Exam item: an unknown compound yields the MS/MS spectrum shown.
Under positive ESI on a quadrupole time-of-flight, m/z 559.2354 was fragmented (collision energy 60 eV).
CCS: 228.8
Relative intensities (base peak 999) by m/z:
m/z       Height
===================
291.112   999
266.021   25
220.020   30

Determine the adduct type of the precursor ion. [2M+Na]+
Molecular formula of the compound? C13H17FN2O3
Suggested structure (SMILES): CC(C)(CNC(=O)COc1cccc(F)c1)C(N)=O
